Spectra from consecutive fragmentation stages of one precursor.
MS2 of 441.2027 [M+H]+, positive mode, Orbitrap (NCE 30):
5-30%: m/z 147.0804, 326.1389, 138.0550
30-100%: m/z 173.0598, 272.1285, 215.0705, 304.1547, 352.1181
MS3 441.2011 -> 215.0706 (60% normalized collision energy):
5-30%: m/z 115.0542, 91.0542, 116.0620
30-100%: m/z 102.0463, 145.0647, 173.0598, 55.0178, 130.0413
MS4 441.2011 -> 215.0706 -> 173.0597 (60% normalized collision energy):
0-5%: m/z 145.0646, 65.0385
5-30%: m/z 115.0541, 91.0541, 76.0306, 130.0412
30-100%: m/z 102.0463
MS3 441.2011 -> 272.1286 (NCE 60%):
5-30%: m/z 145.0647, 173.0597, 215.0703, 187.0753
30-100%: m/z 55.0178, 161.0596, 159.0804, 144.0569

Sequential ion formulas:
C24H29N2O6+ -(C11H18N2O3)-> C13H11O3+ -(C2H2O)-> C11H9O2+
C24H29N2O6+ -(C8H11NO3)-> C16H18NO3+
1. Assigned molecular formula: C24H28N2O6
2. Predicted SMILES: COCCCNC(=O)C1CCC(=O)N(c2ccc3c(c2)OCO3)C1c1ccc(OC)cc1
3. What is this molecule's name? 1-(2H-1,3-BENZODIOXOL-5-YL)-2-(4-METHOXYPHENYL)-N-(3-METHOXYPROPYL)-6-OXOPIPERIDINE-3-CARBOXAMIDE
